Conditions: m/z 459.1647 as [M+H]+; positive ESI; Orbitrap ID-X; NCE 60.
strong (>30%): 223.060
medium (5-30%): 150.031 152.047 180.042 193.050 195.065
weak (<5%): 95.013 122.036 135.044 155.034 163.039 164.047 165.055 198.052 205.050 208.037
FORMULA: C24H26O9
GROUPS: ester, ketone, phenol, methoxy, benzene ring
SMILES: COC(=O)c1cc(OC)cc(OC)c1C(=O)c1c(OC)cc2c(c1O)C1CCCC(C)(O2)O1
